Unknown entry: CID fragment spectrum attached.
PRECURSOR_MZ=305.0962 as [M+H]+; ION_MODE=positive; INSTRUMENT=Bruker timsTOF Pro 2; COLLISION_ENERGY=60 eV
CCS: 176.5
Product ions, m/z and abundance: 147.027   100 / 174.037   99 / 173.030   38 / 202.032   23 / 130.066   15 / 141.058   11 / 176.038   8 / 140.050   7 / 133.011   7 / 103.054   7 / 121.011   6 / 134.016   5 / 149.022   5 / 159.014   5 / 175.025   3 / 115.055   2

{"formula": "C15H16N2O3S", "groups": "ester, amide, pyridine, thiophene", "smiles": "CCOC(=O)CNC(=O)c1ccc(-c2cccs2)nc1C"}
